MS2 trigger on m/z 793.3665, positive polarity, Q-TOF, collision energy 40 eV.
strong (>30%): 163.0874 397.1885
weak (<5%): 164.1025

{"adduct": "[2M+H]+", "formula": "C21H24N4O4", "precursor_ion": "C42H49N8O8+", "smiles": "CC1CCn2ncc(C(=O)N3CCN(C(=O)c4ccc5c(c4)OCO5)CC3)c2C1"}
